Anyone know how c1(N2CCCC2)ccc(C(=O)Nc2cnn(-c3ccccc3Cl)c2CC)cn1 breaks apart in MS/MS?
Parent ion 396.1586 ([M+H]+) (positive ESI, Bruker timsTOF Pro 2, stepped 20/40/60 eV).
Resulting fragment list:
70.0655 4 C4H8N+
78.0342 3 C5H4N+
107.0607 2 C6H7N2+
120.0787 7
133.0404 8 C7H5N2O+
147.0923 6 C9H11N2+
148.1000 11 C9H12N2+
166.0424 3
173.0714 3 C10H9N2O+
175.0875 100 C10H11N2O+
394.1429 3
396.1591 94 C21H23ClN5O+
CCS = 194.9
